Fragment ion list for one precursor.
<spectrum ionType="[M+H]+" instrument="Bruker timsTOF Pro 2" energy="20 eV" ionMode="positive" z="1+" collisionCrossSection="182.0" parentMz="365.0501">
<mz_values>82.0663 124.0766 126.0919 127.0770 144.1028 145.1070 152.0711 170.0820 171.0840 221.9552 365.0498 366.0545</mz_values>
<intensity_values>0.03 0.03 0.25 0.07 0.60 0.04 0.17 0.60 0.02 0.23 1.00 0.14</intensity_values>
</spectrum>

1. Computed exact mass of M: 364.0423
2. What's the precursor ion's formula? C16H18BrN2O3+
3. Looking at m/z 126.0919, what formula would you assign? C7H12NO+
4. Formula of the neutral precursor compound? C16H17BrN2O3
5. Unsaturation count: 9
6. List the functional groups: carboxylic acid; amide; benzene ring; indole; piperidine; aryl bromide
7. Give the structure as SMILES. O=C(O)CC1CCN(C(=O)c2cc3cc(Br)ccc3[nH]2)CC1
